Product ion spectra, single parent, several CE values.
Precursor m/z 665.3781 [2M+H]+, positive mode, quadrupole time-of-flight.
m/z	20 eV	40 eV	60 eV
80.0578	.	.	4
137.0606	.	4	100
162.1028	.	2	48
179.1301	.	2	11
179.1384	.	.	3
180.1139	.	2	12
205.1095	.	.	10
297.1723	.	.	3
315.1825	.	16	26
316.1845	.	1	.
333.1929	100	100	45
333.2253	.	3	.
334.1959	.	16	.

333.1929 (C17H25N4O3+) is most intense at low collision energy but is overtaken by 137.0606 (C8H9O2+) at high collision energy.
What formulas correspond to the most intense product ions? 333.1929 C17H25N4O3+; 315.1825 C17H23N4O2+; 205.1095 C10H13N4O+; 180.1139 C9H14N3O+; 179.1301 C9H15N4+; 162.1028 C9H12N3+; 137.0606 C8H9O2+. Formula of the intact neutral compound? C17H24N4O3. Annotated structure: CC(C)c1occc1C(=O)NCC1CC(c2nncn2C)CC1O.
